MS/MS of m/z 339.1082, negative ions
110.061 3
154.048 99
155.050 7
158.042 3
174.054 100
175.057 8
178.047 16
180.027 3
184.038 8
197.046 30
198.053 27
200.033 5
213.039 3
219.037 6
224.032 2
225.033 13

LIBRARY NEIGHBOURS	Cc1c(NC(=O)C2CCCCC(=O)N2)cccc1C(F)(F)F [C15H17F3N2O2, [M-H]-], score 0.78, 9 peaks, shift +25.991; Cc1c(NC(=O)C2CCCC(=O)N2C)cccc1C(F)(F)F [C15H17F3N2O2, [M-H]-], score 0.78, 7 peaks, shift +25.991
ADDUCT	[M-H]-
NEUTRAL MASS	340.1147
FORMULA	C15H15F3N4O2
FRAGMENTS	200.033 C9H5F3NO-, 197.046 C10H5N4O-, 184.038 C9H5F3N-, 174.054 C8H7F3N-, 154.048 C8H6F2N-
SMILES	Cc1ccc(C(F)(F)F)cc1NC(=O)c1cn(C2CCOC2)nn1
INSTRUMENT	Bruker timsTOF Pro 2
COLLISION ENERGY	40 eV
CCS	182.7
